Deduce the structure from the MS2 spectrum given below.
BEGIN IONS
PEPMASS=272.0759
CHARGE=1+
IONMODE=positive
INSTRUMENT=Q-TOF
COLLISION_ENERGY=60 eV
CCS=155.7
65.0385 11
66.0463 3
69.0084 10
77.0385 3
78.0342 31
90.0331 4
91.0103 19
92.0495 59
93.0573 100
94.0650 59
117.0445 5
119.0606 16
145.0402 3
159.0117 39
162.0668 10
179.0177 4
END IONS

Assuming [M+H]+, what neutral mass results? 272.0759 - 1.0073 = 271.0686 Da.
Only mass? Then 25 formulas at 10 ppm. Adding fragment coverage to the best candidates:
C12H12ClF2N3 -0.6 ppm, 95%
C10H8F3N5O +2.0 ppm, 100%
C6H15FN5O2PS +6.7 ppm, 99%
Equal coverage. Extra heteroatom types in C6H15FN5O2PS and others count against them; C10H8F3N5O stands (+2.0 ppm, RDBE 8).
Fragment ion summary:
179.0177 C4H2F3N4O+, loss of C6H7N
159.0117 C4HF2N4O+, loss of C6H8FN
119.0606 C7H7N2+, loss of C3H2F3N3O
117.0445 C7H5N2+, loss of C3H4F3N3O
94.0650 C6H8N+, loss of C4HF3N4O
92.0495 C6H6N+, loss of C4H3F3N4O
90.0331 C6H4N+, loss of C4H5F3N4O
78.0342 C5H4N+, loss of C5H5F3N4O
77.0385 C6H5+, loss of C4H4F3N5O
Structural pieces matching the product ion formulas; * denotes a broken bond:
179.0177 *C(=O)Nc1nnc(C(F)(F)F)[nH]1
94.0650 *c1ccc(C)nc1
92.0495 *c1ccc(C)nc1
90.0331 *c1ccc(C)nc1
The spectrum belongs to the C10H8F3N5O compound N(C(=O)c1ccc(C)nc1)c1nnc(C(F)(F)F)[nH]1.
